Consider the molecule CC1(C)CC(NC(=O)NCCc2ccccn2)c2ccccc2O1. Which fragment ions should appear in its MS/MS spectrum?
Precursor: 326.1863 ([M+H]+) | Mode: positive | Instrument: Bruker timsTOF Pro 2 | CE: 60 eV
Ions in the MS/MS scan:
77.039	126
78.034	195
79.055	86
91.055	497
94.065	135
103.055	52
105.070	218
106.066	999
107.049	598
115.054	55
119.050	156
121.065	88
128.062	85
131.050	136
132.057	153
133.065	172
133.101	52
145.065	90
146.073	269
161.097	169
